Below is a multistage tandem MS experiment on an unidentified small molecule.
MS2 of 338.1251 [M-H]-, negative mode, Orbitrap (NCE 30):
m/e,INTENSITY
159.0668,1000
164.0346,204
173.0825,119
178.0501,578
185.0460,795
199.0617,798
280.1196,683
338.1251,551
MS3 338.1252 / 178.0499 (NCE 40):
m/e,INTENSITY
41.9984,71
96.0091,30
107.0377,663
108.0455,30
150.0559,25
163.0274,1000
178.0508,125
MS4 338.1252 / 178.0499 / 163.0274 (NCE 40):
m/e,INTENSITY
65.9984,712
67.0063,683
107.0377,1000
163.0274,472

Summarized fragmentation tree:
C17H16N5O3-, minus C8H8N4 gives C9H8NO3-, minus CH3 gives C8H5NO3-
formula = C17H17N5O3
smiles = COc1cn(CC(=O)Nc2cccc(-c3ncn[nH]3)c2)c(C)cc1=O
